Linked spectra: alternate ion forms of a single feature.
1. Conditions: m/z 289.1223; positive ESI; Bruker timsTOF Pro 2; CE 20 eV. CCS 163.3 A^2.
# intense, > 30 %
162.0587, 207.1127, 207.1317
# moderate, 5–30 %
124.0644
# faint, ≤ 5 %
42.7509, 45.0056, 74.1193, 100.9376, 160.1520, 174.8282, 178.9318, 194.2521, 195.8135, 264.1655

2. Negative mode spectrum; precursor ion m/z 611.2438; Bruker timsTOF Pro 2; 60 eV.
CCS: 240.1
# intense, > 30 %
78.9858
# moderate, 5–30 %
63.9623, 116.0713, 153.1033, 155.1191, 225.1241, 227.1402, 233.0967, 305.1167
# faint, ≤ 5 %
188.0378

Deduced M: 306.1256 from 289.1223 as [M+H-H2O]+, 306.1255 from 611.2438 as [2M-H]-.
Formula: C12H22N2O5S
Fragments: from the [2M-H]- precursor, 233.0967 C9H17N2O3S-, 227.1402 C11H19N2O3-, 225.1241 C11H17N2O3-, 153.1033 C8H13N2O-, 78.9858 CH3O2S-
Smiles: CCN(CCC(=O)O)C(=O)C1CCCCN1S(C)(=O)=O
